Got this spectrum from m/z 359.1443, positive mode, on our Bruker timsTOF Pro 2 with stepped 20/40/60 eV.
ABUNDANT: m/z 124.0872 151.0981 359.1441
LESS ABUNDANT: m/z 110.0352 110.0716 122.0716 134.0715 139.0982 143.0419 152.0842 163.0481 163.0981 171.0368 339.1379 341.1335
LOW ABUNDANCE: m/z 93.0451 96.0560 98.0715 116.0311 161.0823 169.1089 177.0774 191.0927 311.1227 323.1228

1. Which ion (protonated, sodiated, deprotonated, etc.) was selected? [M+H]+
2. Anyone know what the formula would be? C14H17F3N6O2
3. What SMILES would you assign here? Cc1n[nH]c(C2OCCC2NC(=O)Cn2cc(C)c(C(F)(F)F)n2)n1
